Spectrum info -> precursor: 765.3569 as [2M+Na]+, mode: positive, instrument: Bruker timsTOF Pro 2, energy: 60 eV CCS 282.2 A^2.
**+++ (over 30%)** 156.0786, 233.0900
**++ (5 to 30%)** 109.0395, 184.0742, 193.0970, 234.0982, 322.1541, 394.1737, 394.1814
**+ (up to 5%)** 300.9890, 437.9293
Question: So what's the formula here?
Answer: C20H25N3O4
Question: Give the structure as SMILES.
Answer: Cc1c(C(=O)N(Cc2ccccc2)C(C)C(=O)O)cnn1C1CCOCC1
